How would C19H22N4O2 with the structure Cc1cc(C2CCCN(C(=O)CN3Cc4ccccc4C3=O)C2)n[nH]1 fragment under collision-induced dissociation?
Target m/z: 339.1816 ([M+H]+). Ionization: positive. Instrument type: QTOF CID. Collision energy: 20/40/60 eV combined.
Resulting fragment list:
91.0548;14% [C7H7+] 95.0608;2% [C5H7N2+] 97.0766;3% [C5H9N2+]
119.0493;5% [C8H7O+] 146.0608;100% [C9H8NO+] 166.1344;38% [C9H16N3+]
174.0552;17% [C10H8NO2+] 339.1817;28% [C19H23N4O2+]
